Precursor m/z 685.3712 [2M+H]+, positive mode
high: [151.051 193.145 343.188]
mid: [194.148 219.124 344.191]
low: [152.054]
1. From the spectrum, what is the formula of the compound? C17H22N6O2
2. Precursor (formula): C34H45N12O4+
3. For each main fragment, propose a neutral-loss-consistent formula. 343.188 C17H23N6O2+, 219.124 C11H15N4O+, 193.145 C10H17N4+, 151.051 C7H7N2O2+
4. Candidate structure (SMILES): COc1ccc(NC(=O)N2CCC(c3nnc4n3CCC4)CC2)cn1
5. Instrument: Bruker timsTOF Pro 2
6. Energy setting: stepped 20/40/60 eV
7. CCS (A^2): 244.2
